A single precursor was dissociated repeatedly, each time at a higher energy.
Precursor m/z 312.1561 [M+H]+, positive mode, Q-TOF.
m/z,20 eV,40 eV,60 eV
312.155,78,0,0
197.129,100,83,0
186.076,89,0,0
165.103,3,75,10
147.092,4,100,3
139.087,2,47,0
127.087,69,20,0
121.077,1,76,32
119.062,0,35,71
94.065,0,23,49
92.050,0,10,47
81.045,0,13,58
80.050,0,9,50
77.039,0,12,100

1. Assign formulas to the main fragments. 197.129 C10H17N2O2+; 186.076 C8H12NO4+; 165.103 C9H13N2O+; 147.092 C9H11N2+; 139.087 C7H11N2O+; 127.087 C6H11N2O+; 121.077 C7H9N2+; 119.062 C7H7N2+
2. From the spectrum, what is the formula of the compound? C14H21N3O5
3. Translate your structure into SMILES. COCCn1cc(C2OCCC2C(=O)NC(C)C(=O)O)cn1
